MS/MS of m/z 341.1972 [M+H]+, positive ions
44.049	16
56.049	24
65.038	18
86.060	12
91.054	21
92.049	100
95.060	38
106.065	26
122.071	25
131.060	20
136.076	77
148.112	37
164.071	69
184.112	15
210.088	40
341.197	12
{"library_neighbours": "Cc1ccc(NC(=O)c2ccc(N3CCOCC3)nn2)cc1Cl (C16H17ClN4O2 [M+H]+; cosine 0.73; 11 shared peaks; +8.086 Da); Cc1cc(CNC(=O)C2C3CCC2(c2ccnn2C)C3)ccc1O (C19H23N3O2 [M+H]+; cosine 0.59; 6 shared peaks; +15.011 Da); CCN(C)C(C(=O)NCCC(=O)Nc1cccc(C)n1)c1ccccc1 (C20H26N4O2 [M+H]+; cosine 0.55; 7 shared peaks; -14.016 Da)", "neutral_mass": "340.1899", "candidate_formulas": "C19H24N4O2 (0.0 ppm), C13H30Cl2N6 (-2.9 ppm), C18H28O6 (+3.9 ppm); 19 CHNOPSFCl formulas within 5 ppm", "formula": "C19H24N4O2", "fragments": "148.112 C10H14N+; 136.076 C8H10NO+; 122.071 C6H8N3+; 106.065 C7H8N+; 92.049 C6H6N+", "smiles": "CCCCc1ccc(NC(=O)c2ccc(N3CCOCC3)nn2)cc1", "instrument": "Orbitrap ID-X", "collision_energy": "NCE 60%"}
